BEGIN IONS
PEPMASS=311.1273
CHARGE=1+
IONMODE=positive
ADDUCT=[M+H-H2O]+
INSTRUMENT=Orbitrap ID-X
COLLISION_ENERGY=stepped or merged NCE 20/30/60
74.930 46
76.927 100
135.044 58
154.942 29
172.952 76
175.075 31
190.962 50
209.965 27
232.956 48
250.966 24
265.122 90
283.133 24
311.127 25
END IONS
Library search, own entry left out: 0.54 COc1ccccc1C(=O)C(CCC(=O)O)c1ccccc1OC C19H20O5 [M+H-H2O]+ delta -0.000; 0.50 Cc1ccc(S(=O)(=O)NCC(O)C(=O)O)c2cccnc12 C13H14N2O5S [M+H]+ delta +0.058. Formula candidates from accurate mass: C19H20O5 (-1.5 ppm), C14H23F3O3S (-4.3 ppm), C10H14F2N10O (-4.3 ppm); 28 CHNOPSFCl formulas within 5 ppm. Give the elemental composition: C19H20O5. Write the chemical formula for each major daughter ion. 283.133 C18H19O3+, 265.122 C18H17O2+, 175.075 C11H11O2+, 135.044 C8H7O2+. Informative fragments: 135.044 = methylenedioxybenzyl or methoxybenzoyl. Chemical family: Stilbenes. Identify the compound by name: 4,5-bis(4-methoxyphenyl)-5-oxopentanoic acid. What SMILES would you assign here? COc1ccc(C(=O)C(CCC(=O)O)c2ccc(OC)cc2)cc1.
